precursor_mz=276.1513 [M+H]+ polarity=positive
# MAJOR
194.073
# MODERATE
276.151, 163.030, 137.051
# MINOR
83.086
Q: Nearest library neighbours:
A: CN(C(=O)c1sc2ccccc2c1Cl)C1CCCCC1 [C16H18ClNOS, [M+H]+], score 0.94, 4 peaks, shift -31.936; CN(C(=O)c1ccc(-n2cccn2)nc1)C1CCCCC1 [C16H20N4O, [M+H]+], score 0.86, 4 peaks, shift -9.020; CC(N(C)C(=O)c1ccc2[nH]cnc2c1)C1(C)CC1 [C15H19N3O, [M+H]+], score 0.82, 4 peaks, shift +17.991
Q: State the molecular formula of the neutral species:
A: C15H18FN3O
Q: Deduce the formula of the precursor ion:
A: C15H19FN3O+
Q: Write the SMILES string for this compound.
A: CN(C(=O)c1ccc2[nH]cnc2c1F)C1(C)CCCC1
Q: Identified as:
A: 4-fluoro-N-methyl-N-(1-methylcyclopentyl)-1H-1,3-benzodiazole-5-carboxamide
Q: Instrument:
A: Bruker timsTOF Pro 2
Q: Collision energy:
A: 20 eV
Q: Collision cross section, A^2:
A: 161.7
